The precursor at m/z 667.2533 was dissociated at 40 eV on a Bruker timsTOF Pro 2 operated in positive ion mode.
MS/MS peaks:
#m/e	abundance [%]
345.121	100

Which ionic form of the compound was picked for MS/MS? [2M+Na]+
What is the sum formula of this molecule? C19H18N2O3
Which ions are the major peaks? 345.121 C19H18N2NaO3+
